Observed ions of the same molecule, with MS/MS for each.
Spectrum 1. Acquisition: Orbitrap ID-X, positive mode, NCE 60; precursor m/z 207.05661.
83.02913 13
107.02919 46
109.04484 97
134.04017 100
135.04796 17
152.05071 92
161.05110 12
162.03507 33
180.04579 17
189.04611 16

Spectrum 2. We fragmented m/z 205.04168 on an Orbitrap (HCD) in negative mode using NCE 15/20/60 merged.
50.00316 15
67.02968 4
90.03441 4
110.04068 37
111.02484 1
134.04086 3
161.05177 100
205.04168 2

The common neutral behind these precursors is 206.0493 from 207.05661 as [M+H]+; 206.0490 from 205.04168 as [M-H]-.
Assigned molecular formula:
C10H7FN2O2
Assign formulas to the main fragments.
from the [M+H]+ precursor, 189.04611 C10H6FN2O+; 161.05110 C9H6FN2+; 109.04484 C7H6F+; 107.02919 C7H4F+
Inferred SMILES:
O=C(O)c1cc(F)ccc1-n1ccnc1
